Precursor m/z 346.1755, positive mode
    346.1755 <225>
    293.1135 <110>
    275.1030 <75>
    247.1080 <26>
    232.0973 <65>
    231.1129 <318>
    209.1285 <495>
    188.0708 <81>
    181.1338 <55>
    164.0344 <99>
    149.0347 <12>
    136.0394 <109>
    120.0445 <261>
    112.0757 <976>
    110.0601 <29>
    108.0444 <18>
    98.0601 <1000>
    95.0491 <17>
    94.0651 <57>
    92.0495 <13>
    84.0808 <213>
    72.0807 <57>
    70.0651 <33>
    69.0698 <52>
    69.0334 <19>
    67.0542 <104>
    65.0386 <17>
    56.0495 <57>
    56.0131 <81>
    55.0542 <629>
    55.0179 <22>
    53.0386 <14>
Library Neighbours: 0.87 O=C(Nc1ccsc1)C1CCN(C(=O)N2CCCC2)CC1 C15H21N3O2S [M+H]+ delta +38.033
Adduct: [M+H]+
Formula: C18H23N3O4
Precursor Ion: C18H24N3O4+
Fragments: 231.1129 C13H15N2O2+; 209.1285 C11H17N2O2+; 112.0757 C6H10NO+; 98.0601 C5H8NO+; 55.0542 C4H7+
Smiles: c1cc(NC(=O)C2CCN(C(=O)N3CCCC3)CC2)ccc1C(=O)O
Instrument: Orbitrap ID-X
Collision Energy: stepped or merged NCE 20/30/60
